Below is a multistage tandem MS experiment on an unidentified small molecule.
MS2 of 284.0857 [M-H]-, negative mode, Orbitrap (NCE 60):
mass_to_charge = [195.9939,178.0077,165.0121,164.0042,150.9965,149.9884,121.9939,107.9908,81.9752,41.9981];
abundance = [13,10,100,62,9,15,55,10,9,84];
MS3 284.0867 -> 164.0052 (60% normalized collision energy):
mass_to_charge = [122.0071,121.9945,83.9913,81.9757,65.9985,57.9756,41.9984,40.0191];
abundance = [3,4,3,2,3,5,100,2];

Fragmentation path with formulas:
C15H14N3OS- -(C8H10N)-> C7H4N2OS-
{"formula": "C15H15N3OS", "name": "2-{[(1-phenylethyl)amino]methyl}-3H,4H-thieno[3,2-d]pyrimidin-4-one", "smiles": "CC(NCc1nc(=O)c2sccc2[nH]1)c1ccccc1"}
